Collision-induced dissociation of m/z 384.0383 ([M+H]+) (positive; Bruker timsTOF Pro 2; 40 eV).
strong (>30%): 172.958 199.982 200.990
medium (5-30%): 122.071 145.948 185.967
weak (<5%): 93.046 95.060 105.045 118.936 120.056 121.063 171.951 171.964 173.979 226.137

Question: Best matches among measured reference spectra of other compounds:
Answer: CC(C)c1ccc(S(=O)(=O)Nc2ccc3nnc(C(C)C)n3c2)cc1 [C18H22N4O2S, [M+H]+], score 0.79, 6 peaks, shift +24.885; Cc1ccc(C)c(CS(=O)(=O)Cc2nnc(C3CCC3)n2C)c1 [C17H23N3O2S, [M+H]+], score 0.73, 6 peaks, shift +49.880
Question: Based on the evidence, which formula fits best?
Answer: C15H18BrN3O2S
Question: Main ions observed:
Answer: 199.982 C6H7BrN3+, 185.967 C5H5BrN3+, 173.979 C5H7BrN2+, 145.948 C3H3BrN2+, 122.071 C6H8N3+
Question: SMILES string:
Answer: c1(C(C)C)ccc(S(=O)(=O)N2CCCn3ncc(Br)c32)cc1
Question: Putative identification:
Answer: 3-bromo-4-[4-(propan-2-yl)benzenesulfonyl]-4H,5H,6H,7H-pyrazolo[1,5-a]pyrimidine
